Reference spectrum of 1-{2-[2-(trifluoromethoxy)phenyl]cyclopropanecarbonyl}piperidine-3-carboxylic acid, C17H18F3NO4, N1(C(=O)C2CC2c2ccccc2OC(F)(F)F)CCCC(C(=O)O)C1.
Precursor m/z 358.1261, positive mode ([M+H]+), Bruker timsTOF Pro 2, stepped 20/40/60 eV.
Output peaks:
Intense [>30%]:
115.0547; 130.0870; 143.0498; 229.0477; 340.1164; 358.1268
Moderate [5-30%]:
84.0818; 112.0760; 125.0390; 133.0456; 135.0610; 145.0454; 201.0525; 209.0423; 211.0375; 239.0431; 312.1215
Faint [<5%]:
109.0458; 128.0715; 142.0412
Collision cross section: 173.3
